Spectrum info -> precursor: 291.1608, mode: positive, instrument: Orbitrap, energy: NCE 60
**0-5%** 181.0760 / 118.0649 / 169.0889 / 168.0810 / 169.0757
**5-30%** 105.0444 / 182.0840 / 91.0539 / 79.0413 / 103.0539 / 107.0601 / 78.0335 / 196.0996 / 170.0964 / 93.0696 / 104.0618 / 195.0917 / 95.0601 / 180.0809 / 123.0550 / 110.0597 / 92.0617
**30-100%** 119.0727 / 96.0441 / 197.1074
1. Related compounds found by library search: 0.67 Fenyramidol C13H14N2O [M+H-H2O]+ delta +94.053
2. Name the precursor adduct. [M+H]+
3. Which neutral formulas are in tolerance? C18H18N4 (+1.3 ppm), C14H23FO5 (+2.0 ppm), C10H22N6O2S (+3.5 ppm); 8 CHNOPSFCl formulas within 5 ppm
4. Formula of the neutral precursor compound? C18H18N4
5. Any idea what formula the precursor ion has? C18H19N4+
6. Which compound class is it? Benzene and substituted derivatives / Benzylamines
7. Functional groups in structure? benzene ring, pyridine
8. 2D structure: c1ccc(NCc2ccc(CNc3ccccn3)cc2)nc1
